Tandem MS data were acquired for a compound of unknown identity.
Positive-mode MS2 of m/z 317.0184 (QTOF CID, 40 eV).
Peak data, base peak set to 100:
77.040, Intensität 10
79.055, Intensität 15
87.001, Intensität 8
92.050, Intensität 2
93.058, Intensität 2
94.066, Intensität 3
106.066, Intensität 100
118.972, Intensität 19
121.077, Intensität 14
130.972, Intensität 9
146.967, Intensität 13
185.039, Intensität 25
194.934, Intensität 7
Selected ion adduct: [M+H]+
Annotated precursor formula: C12H14ClN2O2S2+
Assignment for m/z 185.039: C7H9N2O2S+
Molecular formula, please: C12H13ClN2O2S2
How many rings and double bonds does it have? 7
Functional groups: sulfonamide, pyridine, thiophene, aryl chloride
Assigned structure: N(Cc1cccc(C)n1)S(=O)(=O)c1cc(C)c(Cl)s1
